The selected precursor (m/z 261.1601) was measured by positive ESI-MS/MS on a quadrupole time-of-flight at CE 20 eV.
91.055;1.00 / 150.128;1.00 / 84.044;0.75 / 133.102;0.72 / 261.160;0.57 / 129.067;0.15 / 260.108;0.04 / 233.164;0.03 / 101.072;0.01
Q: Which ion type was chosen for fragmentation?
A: [M+H]+
Q: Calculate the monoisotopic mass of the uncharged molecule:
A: 260.1525
Q: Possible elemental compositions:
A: C15H20N2O2 (+1.3 ppm), C12H21FN2O3 (-3.1 ppm), C13H25O3P (-5.0 ppm), C14H25ClO2 (-5.7 ppm); 8 CHNOPSFCl formulas within 10 ppm
Q: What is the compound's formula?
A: C15H20N2O2
Q: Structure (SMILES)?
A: CCC(CNC(=O)C1CCC(=O)N1)c1ccccc1
